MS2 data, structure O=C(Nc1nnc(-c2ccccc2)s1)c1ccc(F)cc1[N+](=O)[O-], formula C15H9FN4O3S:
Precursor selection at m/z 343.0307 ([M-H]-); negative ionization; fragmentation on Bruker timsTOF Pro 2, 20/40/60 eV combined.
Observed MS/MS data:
m/z (Th)|I(rel) (%)|annotation
343.0307|100|C15H8FN4O3S-
208.0161|39|
166.0002|2|
140.0157|9|C6H3FNO2-
134.0283|3|
114.0224|5|
110.0173|48|
82.0222|2|
Ion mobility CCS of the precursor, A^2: 176.9
